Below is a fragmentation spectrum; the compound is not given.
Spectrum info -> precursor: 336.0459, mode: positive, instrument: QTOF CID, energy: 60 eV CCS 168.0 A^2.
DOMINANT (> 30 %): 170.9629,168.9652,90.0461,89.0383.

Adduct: [M+H]+
Formula: C13H14BrN5O
Smiles: O=C(Cn1cnnn1)N(Cc1ccccc1Br)C1CC1
